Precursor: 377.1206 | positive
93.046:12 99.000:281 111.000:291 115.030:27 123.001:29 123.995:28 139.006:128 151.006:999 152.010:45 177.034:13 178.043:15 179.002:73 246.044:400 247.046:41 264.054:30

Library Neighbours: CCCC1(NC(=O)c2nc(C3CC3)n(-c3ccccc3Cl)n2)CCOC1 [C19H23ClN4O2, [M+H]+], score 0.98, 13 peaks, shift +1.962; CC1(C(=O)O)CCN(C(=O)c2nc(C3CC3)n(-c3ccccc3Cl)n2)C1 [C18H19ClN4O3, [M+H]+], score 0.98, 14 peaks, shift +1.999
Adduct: [M+H]+
Neutral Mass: 376.1125
Formula: C18H21ClN4OS
Smiles: CSC1CCN(C(=O)c2nc(C3CC3)n(-c3ccccc3Cl)n2)CC1
Instrument: Bruker timsTOF Pro 2
Collision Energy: 60 eV
Ccs: 191.2
